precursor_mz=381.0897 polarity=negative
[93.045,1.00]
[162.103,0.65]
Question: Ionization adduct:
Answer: [M+Cl]-
Question: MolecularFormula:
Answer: C17H19ClN4O2
Question: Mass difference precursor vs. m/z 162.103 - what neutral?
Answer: C8H7Cl2NO2
Question: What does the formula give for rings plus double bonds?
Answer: 10
Question: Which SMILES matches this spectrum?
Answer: COc1cc(NC(=O)N2CCN(c3ccncc3)CC2)ccc1Cl
Question: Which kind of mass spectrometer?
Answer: Orbitrap ID-X
Question: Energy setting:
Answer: NCE 60%
